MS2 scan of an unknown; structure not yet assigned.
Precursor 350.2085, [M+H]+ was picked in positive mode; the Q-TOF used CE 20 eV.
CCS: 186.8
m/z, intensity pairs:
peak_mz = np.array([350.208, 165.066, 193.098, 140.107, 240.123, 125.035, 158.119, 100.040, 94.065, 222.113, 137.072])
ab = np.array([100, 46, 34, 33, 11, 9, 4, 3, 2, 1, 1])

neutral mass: 349.2002
precursor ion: C18H28N3O4+
fragments: 193.098 C10H13N2O2+, 165.066 C8H9N2O2+, 158.119 C8H16NO2+, 140.107 C8H14NO+, 125.035 C5H5N2O2+
formula: C18H27N3O4
rdbe: 7
groups: carboxylic acid; amide; piperidine
smiles: O=C(O)CCC1CCCCN1C(=O)CCc1nc(C2CCCC2)no1
name: 3-{1-[3-(3-cyclopentyl-1,2,4-oxadiazol-5-yl)propanoyl]piperidin-2-yl}propanoic acid
